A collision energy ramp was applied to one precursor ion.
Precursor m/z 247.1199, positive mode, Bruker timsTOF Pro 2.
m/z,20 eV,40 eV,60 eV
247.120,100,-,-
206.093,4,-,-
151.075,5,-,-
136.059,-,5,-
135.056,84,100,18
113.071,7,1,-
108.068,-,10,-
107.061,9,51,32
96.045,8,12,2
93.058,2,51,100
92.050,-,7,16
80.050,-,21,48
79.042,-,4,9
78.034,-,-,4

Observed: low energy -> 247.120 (C12H15N4O2+) base peak; high energy -> 93.058 (C6H7N+) base peak.
{"adduct": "[M+H]+", "fragments": "135.056 C7H7N2O+; 107.061 C6H7N2+; 96.045 C5H6NO+; 93.058 C6H7N+; 92.050 C6H6N+; 80.050 C5H6N+", "formula": "C12H14N4O2", "smiles": "Cc1cc(CNC(=O)NCc2ccncc2)on1"}
